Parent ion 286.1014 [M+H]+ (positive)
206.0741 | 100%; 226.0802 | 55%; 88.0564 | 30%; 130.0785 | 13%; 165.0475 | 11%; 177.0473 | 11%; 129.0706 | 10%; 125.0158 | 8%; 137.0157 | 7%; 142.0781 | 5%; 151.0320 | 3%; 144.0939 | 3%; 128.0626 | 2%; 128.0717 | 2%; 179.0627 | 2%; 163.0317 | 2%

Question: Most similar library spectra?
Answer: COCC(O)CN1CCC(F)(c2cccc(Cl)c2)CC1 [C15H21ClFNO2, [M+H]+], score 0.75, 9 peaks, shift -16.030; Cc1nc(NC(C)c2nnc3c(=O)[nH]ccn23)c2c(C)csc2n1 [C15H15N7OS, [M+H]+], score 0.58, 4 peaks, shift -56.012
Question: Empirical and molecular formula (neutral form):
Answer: C14H17ClFNO2
Question: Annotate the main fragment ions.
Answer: 226.0802 C12H14ClFN+; 142.0781 C11H10+; 137.0157 C8H6Cl+; 125.0158 C7H6Cl+
Question: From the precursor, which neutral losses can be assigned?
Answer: C2H4O2 (acetic acid) to 226.0802
Question: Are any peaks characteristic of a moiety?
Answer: 125.0158 = chlorobenzyl
Question: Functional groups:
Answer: carboxylic acid, tertiary amine, benzene ring, piperidine, aryl chloride
Question: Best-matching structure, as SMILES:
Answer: O=C(O)CCN1CCC(F)(c2cccc(Cl)c2)CC1
Question: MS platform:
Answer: Bruker timsTOF Pro 2
Question: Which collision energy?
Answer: 40 eV
Question: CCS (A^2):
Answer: 166.2
